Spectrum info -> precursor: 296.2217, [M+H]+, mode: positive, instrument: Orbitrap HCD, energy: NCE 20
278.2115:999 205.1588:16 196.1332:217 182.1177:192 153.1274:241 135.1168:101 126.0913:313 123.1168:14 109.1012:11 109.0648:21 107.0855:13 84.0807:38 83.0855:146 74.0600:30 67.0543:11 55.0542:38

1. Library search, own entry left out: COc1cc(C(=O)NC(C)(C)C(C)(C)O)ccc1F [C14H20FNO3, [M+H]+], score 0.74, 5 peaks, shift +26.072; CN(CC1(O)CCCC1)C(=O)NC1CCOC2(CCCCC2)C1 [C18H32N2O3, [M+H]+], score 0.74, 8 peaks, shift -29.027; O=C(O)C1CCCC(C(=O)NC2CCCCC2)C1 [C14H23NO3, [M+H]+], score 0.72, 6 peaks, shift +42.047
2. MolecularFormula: C17H29NO3
3. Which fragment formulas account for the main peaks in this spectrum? 278.2115 C17H28NO2+; 153.1274 C10H17O+; 126.0913 C7H12NO+
4. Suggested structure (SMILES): CC(O)(CC(=O)NC1CCOC2(CCCCC2)C1)C1CC1
